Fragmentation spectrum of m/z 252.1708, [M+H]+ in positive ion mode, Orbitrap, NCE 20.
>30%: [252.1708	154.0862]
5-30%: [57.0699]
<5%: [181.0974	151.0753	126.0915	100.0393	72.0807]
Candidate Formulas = C13H21N3O2 (+0.6 ppm), C10H22FN3O3 (-4.0 ppm), C8H22ClN7 (+4.0 ppm)
Formula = C13H21N3O2
Diagnostic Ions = 57.0699 = butyl cation
Smiles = CC(C)(C)c1noc(CCC(=O)N2CCCC2)n1
